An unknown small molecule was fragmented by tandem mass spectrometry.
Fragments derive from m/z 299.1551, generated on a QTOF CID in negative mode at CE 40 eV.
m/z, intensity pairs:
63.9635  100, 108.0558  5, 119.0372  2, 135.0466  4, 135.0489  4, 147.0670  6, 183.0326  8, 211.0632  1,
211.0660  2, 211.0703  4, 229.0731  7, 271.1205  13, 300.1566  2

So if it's [M-H]-, the molecule itself is 299.1551 + 1.0073 = 300.1624 Da.
Of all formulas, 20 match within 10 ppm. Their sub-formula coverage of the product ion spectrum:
C13H24N4O2S +1.3 ppm, 85%
C10H25FN4O3S -2.5 ppm, 69%
C15H25ClN2O2 +6.4 ppm, 28%
C14H25N2O3P +7.0 ppm, 31%
C13H21FN4O3 +8.7 ppm, 28%
The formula C13H24N4O2S best accounts for the observed fragments, at +1.3 ppm and RDBE 4.
How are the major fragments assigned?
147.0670 C7H7N4-, loss of C6H16O2S
135.0489 C5H11O2S-, loss of C8H12N4
108.0558 C5H6N3-, loss of C8H17NO2S
63.9635 O2S-, loss of C13H23N4
For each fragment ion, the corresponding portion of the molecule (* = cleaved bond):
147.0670 *NCc1nnc(C2CCC2)n1*
135.0489 *S(=O)(=O)C(CC)CC
What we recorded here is N-[(5-cyclobutyl-4-methyl-4H-1,2,4-triazol-3-yl)methyl]pentane-3-sulfonamide, with formula C13H24N4O2S and SMILES CCC(CC)S(=O)(=O)NCc1nnc(C2CCC2)n1C.
